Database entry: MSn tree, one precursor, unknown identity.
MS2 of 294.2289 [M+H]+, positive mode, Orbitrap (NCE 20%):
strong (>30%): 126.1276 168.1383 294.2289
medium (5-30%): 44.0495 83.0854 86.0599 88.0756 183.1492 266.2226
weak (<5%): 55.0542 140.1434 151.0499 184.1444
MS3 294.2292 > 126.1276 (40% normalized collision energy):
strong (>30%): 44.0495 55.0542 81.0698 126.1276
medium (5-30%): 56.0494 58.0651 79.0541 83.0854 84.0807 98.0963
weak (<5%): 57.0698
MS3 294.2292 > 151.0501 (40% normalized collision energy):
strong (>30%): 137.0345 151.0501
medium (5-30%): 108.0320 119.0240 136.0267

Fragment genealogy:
C15H28N5O+ -(C7H12N4O)-> C8H16N+
C15H28N5O+ -(C10H23)-> C5H5N5O+
Best-fit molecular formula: C15H27N5O. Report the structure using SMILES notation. CCN(C(=O)Cn1nnnc1C(C)(C)C)C1CCCCC1.
